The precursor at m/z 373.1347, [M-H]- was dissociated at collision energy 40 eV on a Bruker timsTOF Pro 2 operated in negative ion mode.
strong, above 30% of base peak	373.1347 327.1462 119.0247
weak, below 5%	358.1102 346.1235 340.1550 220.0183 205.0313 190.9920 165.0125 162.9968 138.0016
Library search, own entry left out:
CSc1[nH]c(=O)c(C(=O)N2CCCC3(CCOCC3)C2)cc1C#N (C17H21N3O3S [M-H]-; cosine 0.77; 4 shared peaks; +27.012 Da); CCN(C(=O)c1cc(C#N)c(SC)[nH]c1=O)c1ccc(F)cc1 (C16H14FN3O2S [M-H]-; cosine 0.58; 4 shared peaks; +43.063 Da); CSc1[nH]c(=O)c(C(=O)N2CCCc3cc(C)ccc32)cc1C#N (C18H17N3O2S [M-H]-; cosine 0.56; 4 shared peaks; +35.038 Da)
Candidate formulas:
C18H22N4O3S (+1.9 ppm), C16H29Cl2FO4 (-1.9 ppm), C18H27FO3S2 (+9.1 ppm); 103 CHNOPSFCl formulas within 10 ppm
Assigned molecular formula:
C18H22N4O3S
Q: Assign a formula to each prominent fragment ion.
346.1235 C17H20N3O3S-, 327.1462 C17H19N4O3-, 119.0247 C6H3N2O-
Neutral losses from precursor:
CHN (hydrogen cyanide) to 346.1235
Sum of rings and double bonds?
10
Predicted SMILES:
CSc1[nH]c(=O)c(C(=O)NC2CCC(C(=O)N3CCCC3)C2)cc1C#N
